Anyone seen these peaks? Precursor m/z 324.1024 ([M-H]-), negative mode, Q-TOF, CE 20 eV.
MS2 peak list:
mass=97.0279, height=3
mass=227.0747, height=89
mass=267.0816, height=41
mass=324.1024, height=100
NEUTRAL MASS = 325.1096
CANDIDATE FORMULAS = C14H19N3O4S (+0.2 ppm), C14H17ClFN5O (-2.7 ppm), C9H20ClN7O2S (+2.8 ppm), C10H18F2N5O3P (-5.7 ppm), C8H19ClF3N5O3 (-9.8 ppm); 57 CHNOPSFCl formulas within 10 ppm
FORMULA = C14H19N3O4S
GROUPS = methoxy; sulfonamide; benzene ring
SMILES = COc1cc(C(C)C)c(S(=O)(=O)Nc2nnc(C)o2)cc1C
